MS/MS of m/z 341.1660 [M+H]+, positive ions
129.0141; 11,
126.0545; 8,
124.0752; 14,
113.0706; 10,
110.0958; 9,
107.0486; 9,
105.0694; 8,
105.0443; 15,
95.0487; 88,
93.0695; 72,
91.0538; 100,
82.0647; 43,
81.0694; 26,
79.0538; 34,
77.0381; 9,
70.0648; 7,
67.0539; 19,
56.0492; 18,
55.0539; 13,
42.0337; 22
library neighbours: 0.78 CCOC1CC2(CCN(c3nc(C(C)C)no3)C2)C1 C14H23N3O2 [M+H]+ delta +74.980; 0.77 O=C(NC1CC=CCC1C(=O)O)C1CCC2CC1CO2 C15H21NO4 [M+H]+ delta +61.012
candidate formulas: C10H19F3N8O2 (+1.2 ppm), C22H25ClO (-2.0 ppm), C17H22F2N2O3 (-3.3 ppm), C23H20N2O (+3.4 ppm); 24 CHNOPSFCl formulas within 5 ppm
formula: C17H22F2N2O3
precursor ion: C17H23F2N2O3+
fragments: 95.0487 C6H7O+, 93.0695 C7H9+, 91.0538 C7H7+, 82.0647 C5H8N+, 79.0538 C6H7+
rdbe: 7
name: N-[1-(2,4-difluorophenoxy)propan-2-yl]-1-oxa-7-azaspiro[3.5]nonane-7-carboxamide
smiles: CC(COc1ccc(F)cc1F)NC(=O)N1CCC2(CCO2)CC1
instrument: Orbitrap ID-X
collision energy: NCE 60%
